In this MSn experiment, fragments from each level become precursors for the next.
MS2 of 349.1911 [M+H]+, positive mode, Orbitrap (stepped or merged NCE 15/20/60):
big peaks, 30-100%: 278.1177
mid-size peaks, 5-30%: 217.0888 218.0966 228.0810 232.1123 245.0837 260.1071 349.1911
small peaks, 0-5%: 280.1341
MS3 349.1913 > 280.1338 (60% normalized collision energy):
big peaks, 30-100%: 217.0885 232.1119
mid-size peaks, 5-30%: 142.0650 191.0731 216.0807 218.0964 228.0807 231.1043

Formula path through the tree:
C22H25N2O2+ -(C4H7N)-> C18H18NO2+
FORMULA: C22H24N2O2
SMILES: Cc1ccc(C(=CCN2CCCC2)c2cccc(C=CC(=O)O)n2)cc1
NAME: Acrivastine
